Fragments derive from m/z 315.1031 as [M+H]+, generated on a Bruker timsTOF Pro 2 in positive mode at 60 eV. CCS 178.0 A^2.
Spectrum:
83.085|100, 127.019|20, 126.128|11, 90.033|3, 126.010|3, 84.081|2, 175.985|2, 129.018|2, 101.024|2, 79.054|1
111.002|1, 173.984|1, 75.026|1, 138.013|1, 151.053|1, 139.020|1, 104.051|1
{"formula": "C15H20Cl2N2O", "smiles": "CN(CC(=O)Nc1cc(Cl)ccc1Cl)C1CCCCC1"}
